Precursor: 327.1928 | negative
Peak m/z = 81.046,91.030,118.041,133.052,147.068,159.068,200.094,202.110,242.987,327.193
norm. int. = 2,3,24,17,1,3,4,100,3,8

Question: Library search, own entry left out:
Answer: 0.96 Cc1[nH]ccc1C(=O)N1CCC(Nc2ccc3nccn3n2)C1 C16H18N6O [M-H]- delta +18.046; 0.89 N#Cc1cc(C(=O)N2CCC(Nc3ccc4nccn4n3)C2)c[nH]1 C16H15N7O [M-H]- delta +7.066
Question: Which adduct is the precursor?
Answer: [M-H]-
Question: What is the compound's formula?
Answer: C17H24N6O
Question: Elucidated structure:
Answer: C1CCC(C)C1NC(=O)N1CCC(Nc2ccc3nccn3n2)C1
Question: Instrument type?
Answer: Orbitrap ID-X
Question: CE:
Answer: stepped or merged NCE 15/20/60
